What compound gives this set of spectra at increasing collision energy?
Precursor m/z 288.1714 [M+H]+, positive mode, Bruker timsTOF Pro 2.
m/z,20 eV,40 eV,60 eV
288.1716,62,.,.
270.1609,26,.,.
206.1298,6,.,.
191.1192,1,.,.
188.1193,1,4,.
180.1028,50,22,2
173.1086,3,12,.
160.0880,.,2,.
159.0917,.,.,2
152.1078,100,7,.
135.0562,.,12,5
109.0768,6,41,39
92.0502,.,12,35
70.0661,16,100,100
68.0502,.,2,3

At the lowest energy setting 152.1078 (C9H14NO+) is the base peak; at the highest, 70.0661 (C4H8N+) is.
Anyone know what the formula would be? C16H21N3O2
Propose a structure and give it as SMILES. Cc1cccc(NC(=O)C2CCCN2C(=O)CC2CC2)n1
